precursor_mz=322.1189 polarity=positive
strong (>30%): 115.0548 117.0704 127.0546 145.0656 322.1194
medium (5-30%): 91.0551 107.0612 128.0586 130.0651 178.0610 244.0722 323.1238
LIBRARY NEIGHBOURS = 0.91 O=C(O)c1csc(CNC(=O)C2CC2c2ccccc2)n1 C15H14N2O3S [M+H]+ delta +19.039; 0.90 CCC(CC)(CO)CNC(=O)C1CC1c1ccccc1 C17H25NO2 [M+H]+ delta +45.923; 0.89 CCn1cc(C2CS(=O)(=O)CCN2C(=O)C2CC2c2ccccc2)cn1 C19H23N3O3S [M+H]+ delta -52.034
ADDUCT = [M+H]+
NEUTRAL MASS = 321.1113
CANDIDATE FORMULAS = C18H15N3O3 (+0.9 ppm), C15H19ClF3NO (+2.8 ppm), C8H21F2N5O2S2 (+3.6 ppm), C14H21ClFNO4 (-8.4 ppm), C14H11N9O (+9.2 ppm); 53 CHNOPSFCl formulas within 10 ppm
FORMULA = C18H15N3O3
SMILES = O=C(Nc1ccc(-c2noc(=O)[nH]2)cc1)C1CC1c1ccccc1
INSTRUMENT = Bruker timsTOF Pro 2
COLLISION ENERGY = stepped 20/40/60 eV
CCS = 270.2
